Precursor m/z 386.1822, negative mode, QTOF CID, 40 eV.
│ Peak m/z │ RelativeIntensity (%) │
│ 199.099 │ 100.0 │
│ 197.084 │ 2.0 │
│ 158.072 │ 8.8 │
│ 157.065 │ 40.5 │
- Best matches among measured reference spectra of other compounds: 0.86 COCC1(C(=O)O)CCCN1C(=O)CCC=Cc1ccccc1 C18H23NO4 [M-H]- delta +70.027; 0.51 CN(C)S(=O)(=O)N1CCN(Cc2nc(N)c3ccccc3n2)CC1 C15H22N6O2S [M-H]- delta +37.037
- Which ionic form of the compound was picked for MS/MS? [M+HCOO]-
- Molecular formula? C18H23N5O2
- From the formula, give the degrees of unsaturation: 10
- 2D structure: C1(CNC(=O)N2CCn3c(nnc3-c3ccccc3)C2)(OC)CCC1
